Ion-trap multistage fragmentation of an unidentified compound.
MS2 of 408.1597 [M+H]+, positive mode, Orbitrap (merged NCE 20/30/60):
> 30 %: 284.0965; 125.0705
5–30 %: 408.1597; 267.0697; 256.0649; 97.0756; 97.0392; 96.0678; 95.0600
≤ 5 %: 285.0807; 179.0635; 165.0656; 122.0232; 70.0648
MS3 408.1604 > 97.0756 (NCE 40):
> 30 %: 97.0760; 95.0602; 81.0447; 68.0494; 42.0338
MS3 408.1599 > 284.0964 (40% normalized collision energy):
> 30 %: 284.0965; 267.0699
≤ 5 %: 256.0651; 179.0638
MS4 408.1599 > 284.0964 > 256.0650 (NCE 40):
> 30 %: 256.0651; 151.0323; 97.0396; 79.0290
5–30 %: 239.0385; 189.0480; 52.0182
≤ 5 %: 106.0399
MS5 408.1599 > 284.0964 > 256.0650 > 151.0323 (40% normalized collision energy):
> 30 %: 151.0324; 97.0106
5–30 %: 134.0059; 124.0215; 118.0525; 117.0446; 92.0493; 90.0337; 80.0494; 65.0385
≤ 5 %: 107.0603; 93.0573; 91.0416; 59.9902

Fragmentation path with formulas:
C20H22N7OS+ -(C15H13N5OS)-> C5H9N2+
C20H22N7OS+ -(C6H8N2O)-> C14H14N5S+ -(C2H4)-> C12H10N5S+
{"formula": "C20H21N7OS", "smiles": "Cn1cc(C(CO)Nc2nc(-c3cnccn3)nc3sc4c(c23)CCCC4)cn1"}
